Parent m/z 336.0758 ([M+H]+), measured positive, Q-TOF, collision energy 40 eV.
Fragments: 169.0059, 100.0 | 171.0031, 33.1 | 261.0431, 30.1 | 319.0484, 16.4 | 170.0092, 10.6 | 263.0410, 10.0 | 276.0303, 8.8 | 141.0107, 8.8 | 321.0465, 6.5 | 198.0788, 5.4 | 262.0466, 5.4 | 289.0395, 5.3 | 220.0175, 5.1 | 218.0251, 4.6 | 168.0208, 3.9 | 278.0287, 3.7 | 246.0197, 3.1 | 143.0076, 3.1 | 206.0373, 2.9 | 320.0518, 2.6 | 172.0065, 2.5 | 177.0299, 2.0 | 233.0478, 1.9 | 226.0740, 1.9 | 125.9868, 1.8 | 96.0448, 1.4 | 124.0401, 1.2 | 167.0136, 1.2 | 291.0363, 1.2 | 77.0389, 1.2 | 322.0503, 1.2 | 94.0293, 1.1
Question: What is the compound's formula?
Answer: C15H14ClN3O4
Question: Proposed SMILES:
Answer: COc1cc(Cl)cc(C(=O)Nc2cnc(OC)c(C(N)=O)c2)c1
Question: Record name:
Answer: 5-(3-chloro-5-methoxybenzamido)-2-methoxypyridine-3-carboxamide
